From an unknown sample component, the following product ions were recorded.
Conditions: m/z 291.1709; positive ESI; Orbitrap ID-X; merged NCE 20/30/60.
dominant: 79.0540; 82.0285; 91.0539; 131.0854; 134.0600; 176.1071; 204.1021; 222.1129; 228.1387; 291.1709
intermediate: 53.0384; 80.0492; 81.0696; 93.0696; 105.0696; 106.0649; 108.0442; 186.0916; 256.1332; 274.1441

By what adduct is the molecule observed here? [M+H]+. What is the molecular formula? C16H22N2O3. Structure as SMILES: CC(=CC=CC=CCc1cnco1)C(O)C(C)(C)C(N)=O. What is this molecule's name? Phthoxazolin. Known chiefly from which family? Streptomycetaceae.
